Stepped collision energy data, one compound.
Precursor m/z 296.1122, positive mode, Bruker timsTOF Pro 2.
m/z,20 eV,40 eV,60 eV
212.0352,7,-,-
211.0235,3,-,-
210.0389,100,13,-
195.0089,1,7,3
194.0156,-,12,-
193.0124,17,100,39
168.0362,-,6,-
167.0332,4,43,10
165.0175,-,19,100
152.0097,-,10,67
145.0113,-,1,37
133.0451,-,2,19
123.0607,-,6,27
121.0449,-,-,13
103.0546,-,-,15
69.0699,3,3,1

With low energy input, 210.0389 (C10H9FNOS+) is the prominent product ion; with high energy input, 165.0175 (C9H6FS+) is.
ADDUCT	[M+H]+
FRAGMENTS	210.0389 C10H9FNOS+; 193.0124 C10H6FOS+; 167.0332 C9H8FS+; 165.0175 C9H6FS+; 152.0097 C8H5FS+
FORMULA	C15H18FNO2S
SMILES	Cc1c(C(=O)NC(C)(C)CCO)sc2cccc(F)c12
NAME	4-fluoro-N-(4-hydroxy-2-methylbutan-2-yl)-3-methyl-1-benzothiophene-2-carboxamide
